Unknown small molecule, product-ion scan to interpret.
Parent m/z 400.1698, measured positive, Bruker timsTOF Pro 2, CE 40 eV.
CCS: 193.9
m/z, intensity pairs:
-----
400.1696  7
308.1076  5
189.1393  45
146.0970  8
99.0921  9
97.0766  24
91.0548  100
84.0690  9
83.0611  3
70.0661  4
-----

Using [M+H]+, the arithmetic 400.1698 - 1.0073 gives 399.1625 Da for M.
Of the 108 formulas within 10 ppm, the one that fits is C21H25N3O3S (+2.2 ppm, RDBE 11).
Annotated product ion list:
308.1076 C14H18N3O3S+, loss of toluene (C7H8)
189.1393 C12H17N2+, loss of C9H9NO3S
146.0970 C10H12N+, loss of C11H14N2O3S
99.0921 C5H11N2+, loss of C16H15NO3S
97.0766 C5H9N2+, loss of C16H17NO3S
91.0548 C7H7+, loss of C14H19N3O3S; benzyl/tropylium
84.0690 C4H8N2+, loss of C17H18NO3S
With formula C21H25N3O3S, the structure that explains the spectrum is N1(Cc2ccccc2)CCN(CC(=O)Nc2ccc3c(c2)S(=O)(=O)CC3)CC1.
